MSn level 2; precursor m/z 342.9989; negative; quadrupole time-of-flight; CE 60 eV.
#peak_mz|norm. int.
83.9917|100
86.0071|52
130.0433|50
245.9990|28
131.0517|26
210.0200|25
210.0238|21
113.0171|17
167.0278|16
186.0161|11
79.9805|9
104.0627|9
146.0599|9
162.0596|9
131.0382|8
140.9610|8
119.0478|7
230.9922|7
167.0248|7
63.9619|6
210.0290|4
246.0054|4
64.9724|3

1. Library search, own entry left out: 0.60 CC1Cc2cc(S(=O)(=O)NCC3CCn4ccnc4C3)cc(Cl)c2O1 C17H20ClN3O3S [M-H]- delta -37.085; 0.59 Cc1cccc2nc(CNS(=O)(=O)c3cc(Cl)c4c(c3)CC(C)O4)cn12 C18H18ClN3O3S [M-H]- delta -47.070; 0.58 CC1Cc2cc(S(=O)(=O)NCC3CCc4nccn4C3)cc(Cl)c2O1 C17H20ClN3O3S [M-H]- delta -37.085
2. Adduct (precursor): [M-H]-
3. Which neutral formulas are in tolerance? C13H13ClN2O3S2 (+1.6 ppm), C9H11F6O3PS (-2.6 ppm), C10H11ClF6O2S (-3.1 ppm), C8H17Cl2F2N2O2PS (-9.2 ppm); 144 CHNOPSFCl formulas within 10 ppm
4. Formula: C13H13ClN2O3S2
5. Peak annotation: 245.9990 C9H9ClNO3S-; 210.0238 C9H8NO3S-; 131.0517 C9H7O-; 86.0071 C3H4NS-; 83.9917 C3H2NS-
6. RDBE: 8
7. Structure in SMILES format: CC1Cc2cc(S(=O)(=O)NCc3cscn3)cc(Cl)c2O1
8. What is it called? 7-chloro-2-methyl-N-[(1,3-thiazol-4-yl)methyl]-2,3-dihydro-1-benzofuran-5-sulfonamide
